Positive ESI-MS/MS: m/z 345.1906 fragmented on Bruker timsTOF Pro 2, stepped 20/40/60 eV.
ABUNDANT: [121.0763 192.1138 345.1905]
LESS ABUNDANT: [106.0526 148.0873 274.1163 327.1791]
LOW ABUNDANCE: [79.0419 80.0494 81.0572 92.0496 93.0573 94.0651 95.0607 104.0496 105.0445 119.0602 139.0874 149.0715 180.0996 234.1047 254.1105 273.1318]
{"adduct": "[M+H]+", "formula": "C16H23F3N4O", "smiles": "CN(C)c1ccnc(C(=O)N2CCN(CC(F)(F)F)CC2(C)C)c1"}
